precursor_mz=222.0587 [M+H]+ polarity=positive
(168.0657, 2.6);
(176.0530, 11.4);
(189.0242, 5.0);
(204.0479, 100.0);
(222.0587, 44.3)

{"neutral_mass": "221.0510", "candidate_formulas": "C5H10F3NO5 (+1.4 ppm), C11H11NO2S (+1.7 ppm), C8H12FNO3S (-3.5 ppm), C6H6F3N5O (-4.6 ppm); 5 CHNOPSFCl formulas within 5 ppm", "formula": "C11H11NO2S", "precursor_ion": "C11H12NO2S+", "fragments": "204.0479 C11H10NOS+; 189.0242 C10H7NOS+; 176.0530 C10H10NS+", "smiles": "Cc1ccc(C)n1-c1ccsc1C(=O)O", "instrument": "Orbitrap ID-X", "collision_energy": "NCE 20"}
